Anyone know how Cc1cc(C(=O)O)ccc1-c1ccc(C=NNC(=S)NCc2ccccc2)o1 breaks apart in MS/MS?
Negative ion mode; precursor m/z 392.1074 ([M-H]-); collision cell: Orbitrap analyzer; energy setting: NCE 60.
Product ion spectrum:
picco 57.9750: 431 "CNS-"; picco 93.0139: 108; picco 131.0604: 999; picco 155.0489: 173; picco 182.0596: 566; picco 226.0492: 148 "C13H8NO3-"; picco 278.1025: 113
